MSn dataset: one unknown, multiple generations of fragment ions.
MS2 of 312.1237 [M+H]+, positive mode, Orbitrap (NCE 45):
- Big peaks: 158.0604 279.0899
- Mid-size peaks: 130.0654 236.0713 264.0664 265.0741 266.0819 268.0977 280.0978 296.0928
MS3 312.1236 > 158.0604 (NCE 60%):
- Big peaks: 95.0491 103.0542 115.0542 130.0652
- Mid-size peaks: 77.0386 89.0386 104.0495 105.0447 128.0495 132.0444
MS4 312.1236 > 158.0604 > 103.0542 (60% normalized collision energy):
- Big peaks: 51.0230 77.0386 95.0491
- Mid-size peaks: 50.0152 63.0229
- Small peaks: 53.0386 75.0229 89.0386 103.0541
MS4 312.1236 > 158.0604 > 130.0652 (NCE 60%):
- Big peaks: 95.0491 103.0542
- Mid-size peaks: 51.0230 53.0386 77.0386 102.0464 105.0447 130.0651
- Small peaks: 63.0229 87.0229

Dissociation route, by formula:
C18H18NO4+ -(C8H10O3)-> C10H8NO+ -(C2HNO)-> C8H7+
C18H18NO4+ -(C8H10O3)-> C10H8NO+ -(CO)-> C9H8N+
1. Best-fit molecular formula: C18H17NO4
2. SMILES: COc1cc(OC)c(C=C2C(=O)Nc3ccccc32)c(OC)c1
